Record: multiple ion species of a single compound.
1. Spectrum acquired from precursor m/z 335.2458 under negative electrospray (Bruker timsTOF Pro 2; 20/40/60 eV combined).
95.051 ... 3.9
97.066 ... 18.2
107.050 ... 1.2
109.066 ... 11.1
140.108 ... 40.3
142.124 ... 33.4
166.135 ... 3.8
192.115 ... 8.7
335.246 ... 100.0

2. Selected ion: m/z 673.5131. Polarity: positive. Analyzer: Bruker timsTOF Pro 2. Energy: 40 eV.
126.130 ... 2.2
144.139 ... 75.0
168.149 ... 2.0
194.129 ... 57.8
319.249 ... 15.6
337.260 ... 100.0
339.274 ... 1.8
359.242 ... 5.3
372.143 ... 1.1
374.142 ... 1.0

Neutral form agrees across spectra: 336.2531 from 335.2458 as [M-H]-; 336.2529 from 673.5131 as [2M+H]+.
Q: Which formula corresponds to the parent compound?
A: C18H32N4O2
Q: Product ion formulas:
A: from the [2M+H]+ precursor, 337.260 C18H33N4O2+, 319.249 C18H31N4O+, 194.129 C10H16N3O+, 144.139 C8H18NO+
Q: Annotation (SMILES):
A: OC1CCCCC1CN(C)C(=O)Nc1cnn(CC(C)C)c1CC
